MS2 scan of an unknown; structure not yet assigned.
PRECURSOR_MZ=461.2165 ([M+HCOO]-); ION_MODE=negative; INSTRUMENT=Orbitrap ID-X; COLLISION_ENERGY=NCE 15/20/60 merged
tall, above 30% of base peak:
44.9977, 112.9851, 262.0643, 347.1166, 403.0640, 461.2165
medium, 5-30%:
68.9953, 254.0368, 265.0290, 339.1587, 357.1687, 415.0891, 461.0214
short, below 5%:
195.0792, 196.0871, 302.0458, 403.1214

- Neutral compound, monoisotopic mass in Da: 416.2199
- Elemental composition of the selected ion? C25H33O8-
- MS2 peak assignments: 357.1687 C21H25O5-; 339.1587 C21H23O4-
- Formula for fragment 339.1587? C21H23O4-
- Lost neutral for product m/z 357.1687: C4H8O3
- Provide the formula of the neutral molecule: C24H32O6
- How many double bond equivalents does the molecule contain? 9
- What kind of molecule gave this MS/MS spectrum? Hydroxysteroids
- Present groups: ketone, alcohol, steroid-type tetracycle
- Structure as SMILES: C1C2C3CCC4=CC(=O)C=CC4(C)C3C(O)CC2(C)C2(C(=O)CO)OC(C)(C)OC12
- What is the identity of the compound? Desonide
